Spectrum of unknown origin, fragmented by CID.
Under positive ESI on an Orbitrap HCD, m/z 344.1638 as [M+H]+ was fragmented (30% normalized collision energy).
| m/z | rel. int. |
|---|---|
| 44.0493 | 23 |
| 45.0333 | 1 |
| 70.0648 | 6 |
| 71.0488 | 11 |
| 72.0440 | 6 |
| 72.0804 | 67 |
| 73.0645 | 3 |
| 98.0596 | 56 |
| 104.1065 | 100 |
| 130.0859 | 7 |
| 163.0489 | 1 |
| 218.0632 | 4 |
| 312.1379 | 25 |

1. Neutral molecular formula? C15H25N3O4S
2. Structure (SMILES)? COCCCN(C)C(=O)Nc1ccc(S(=O)(=O)N(C)C)c(C)c1
